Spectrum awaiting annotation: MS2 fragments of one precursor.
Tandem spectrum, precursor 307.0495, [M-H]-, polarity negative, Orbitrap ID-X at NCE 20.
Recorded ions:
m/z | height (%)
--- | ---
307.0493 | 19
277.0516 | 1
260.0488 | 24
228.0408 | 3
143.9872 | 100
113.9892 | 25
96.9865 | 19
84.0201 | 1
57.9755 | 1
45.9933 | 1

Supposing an [M-H]- ion, M works out to 307.0495 + 1.0073 = 308.0568 Da.
Candidate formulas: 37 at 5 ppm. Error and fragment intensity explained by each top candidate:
C7H12F4N4O3S +0.5 ppm, 100%
C12H12N4O4S -3.7 ppm, 100%
C10H11F3N4O2S +4.2 ppm, 86%
Candidate C12H12N4O4S preferred (-3.7 ppm, RDBE 9); candidates such as C7H12F4N4O3S achieve the same coverage only with more heteroatom kinds.
Subformula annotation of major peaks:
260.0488 C12H10N3O2S-, loss of HNO2
143.9872 C3H2N3O2S-, loss of C9H9NO2
113.9892 C3H2N2OS-, loss of C9H9N2O3
96.9865 C3HN2S-, loss of C9H10N2O4
Structural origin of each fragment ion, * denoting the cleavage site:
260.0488 *c1cnc(NC(=O)NCc2ccc(OC)cc2)s1
143.9872 *Nc1ncc([N+](=O)[O-])s1
113.9892 *c1ncc([N+](*)=O)s1
96.9865 *Nc1ncc(*)s1
How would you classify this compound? Azoles / Thiazoles
Compound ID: AR-A014418; molecular formula C12H12N4O4S; SMILES COc1ccc(CNC(=O)Nc2ncc([N+](=O)[O-])s2)cc1
